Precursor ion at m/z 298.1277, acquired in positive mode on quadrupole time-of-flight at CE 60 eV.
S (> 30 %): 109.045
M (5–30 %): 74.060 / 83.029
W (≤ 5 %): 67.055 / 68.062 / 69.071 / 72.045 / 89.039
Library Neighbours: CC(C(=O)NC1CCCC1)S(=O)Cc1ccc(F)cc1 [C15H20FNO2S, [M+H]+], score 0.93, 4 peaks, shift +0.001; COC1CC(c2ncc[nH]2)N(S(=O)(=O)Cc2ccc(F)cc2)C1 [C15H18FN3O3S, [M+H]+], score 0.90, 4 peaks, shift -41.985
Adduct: [M+H]+
Neutral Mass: 297.1199
Formula: C15H20FNO2S
Precursor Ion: C15H21FNO2S+
Diagnostic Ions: 109.045 = fluorobenzyl
Smiles: CC(C(=O)NC1CCCC1)S(=O)Cc1ccccc1F
